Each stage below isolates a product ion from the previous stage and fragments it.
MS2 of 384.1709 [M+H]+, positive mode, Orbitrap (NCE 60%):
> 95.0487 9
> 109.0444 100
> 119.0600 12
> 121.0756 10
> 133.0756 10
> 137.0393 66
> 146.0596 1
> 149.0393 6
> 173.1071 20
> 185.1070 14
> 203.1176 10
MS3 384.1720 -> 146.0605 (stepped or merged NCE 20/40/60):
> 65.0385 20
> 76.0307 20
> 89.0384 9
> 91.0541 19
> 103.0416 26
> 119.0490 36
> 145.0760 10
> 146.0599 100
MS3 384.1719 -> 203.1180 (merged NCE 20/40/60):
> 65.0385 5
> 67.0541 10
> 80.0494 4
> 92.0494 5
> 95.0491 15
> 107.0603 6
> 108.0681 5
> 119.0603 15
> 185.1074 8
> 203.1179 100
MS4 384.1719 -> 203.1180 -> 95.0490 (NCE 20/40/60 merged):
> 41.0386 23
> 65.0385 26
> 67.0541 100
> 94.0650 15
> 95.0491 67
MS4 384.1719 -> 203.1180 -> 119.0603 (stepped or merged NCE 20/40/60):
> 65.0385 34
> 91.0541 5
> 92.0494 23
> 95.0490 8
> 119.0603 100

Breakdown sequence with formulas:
C21H23FN3O3+ -(C12H15FN2O2)-> C9H8NO+
C21H23FN3O3+ -(C9H8FNO2)-> C12H15N2O+ -(C6H8N2)-> C6H7O+
C21H23FN3O3+ -(C9H8FNO2)-> C12H15N2O+ -(C5H8O)-> C7H7N2+
Q: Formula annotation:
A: C21H22FN3O3
Q: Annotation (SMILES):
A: NC(=O)C1CCN(c2ccccc2NC(=O)C2Cc3cc(F)ccc3O2)CC1
